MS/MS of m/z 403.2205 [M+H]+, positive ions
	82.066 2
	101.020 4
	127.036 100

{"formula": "C23H28F2N2O2", "fragments": "127.036 C7H5F2+", "smiles": "CC(C)c1ccc(OCC(=O)NC2CCN(Cc3ccc(F)c(F)c3)CC2)cc1", "name": "N-{1-[(3,4-difluorophenyl)methyl]piperidin-4-yl}-2-[4-(propan-2-yl)phenoxy]acetamide", "instrument": "Bruker timsTOF Pro 2", "collision_energy": "60 eV", "ccs": "202.7"}
